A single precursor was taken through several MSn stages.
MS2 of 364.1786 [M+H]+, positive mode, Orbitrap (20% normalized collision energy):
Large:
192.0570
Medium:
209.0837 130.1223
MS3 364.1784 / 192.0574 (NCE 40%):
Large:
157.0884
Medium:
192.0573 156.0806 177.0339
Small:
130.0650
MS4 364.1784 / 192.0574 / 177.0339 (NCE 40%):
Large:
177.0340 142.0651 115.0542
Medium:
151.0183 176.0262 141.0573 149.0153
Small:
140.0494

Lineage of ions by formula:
C19H27ClN3O2+, minus C8H16N2O2 gives C11H11ClN+, minus CH3 gives C10H8ClN+
{"formula": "C19H26ClN3O2", "smiles": "Cn1cc(CCNC(=O)NC2CCC(CO)CC2)c2ccc(Cl)cc21"}
